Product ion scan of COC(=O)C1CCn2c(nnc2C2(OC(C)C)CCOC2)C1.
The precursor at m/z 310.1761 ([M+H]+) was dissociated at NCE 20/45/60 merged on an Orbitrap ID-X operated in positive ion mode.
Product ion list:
above 30% of base peak at m/z 182.092 / 310.177 / 122.071.
5-30% at m/z 84.080 / 87.044 / 95.060 / 140.070 / 59.049 / 268.129 / 69.033 / 176.131.
below 5% at m/z 146.071.
